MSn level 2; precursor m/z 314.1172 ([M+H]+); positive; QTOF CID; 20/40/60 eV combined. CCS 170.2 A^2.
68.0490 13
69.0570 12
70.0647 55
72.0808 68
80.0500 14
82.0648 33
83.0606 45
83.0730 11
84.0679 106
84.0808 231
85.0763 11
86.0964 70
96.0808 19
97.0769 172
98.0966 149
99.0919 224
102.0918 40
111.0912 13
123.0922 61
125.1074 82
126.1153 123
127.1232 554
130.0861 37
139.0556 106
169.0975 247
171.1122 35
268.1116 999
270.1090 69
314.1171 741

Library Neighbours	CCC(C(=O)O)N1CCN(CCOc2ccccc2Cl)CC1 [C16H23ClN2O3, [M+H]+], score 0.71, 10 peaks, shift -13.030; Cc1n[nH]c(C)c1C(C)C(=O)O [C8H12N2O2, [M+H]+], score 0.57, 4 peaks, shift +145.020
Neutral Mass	313.1096
Candidate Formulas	C13H19N3O4S (+0.9 ppm), C12H17FN5O2P (-1.5 ppm), C15H20ClNO4 (+5.9 ppm); 47 CHNOPSFCl formulas within 10 ppm
Formula	C13H19N3O4S
Fragments	268.1116 C12H18N3O2S+, 169.0975 C8H13N2O2+, 127.1232 C7H15N2+
Smiles	CCC(C(=O)O)N1CCN(S(=O)(=O)c2cccnc2)CC1
